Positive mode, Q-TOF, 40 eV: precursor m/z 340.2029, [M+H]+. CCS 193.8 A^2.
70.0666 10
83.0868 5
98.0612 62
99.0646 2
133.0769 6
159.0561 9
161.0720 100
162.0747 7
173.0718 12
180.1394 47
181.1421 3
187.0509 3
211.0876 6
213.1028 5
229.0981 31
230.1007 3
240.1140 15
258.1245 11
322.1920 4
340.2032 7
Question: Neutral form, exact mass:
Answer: 339.1947
Question: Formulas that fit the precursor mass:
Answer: C20H25N3O2 (+2.8 ppm), C10H23F2N9O2 (+4.0 ppm), C15H26ClN7 (+5.3 ppm), C17H26F5N (-8.6 ppm), C10H29N9S2 (-9.2 ppm); 29 CHNOPSFCl formulas within 10 ppm
Question: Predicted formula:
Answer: C20H25N3O2
Question: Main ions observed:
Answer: 240.1140 C14H14N3O+; 229.0981 C13H13N2O2+; 180.1394 C11H18NO+; 161.0720 C9H9N2O+; 98.0612 C5H8NO+
Question: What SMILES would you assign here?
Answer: O=C(Nc1ccc(-c2cnco2)cc1)C1CCN(C2CCCCC2)C1
